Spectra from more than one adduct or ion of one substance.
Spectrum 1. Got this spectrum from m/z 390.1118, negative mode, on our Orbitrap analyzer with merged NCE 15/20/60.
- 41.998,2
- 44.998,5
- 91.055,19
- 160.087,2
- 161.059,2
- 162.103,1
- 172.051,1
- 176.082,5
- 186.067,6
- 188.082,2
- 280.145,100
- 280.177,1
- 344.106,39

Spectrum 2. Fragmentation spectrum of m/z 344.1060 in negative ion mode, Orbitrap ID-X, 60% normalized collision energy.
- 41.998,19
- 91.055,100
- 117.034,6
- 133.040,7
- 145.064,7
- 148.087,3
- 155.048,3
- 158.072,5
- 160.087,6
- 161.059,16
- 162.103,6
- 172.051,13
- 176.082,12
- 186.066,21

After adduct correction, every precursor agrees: 345.1136 from 390.1118 as [M+HCOO]-, 345.1133 from 344.1060 as [M-H]-.
FORMULA	C17H19N3O3S
FRAGMENTS	from the [M+HCOO]- precursor, 344.106 C17H18N3O3S-; 280.145 C17H18N3O-; 91.055 C7H7-
SMILES	Cc1cc2c(cc1NC(=O)Cc1ccccc1)N(C)S(=O)(=O)N2C
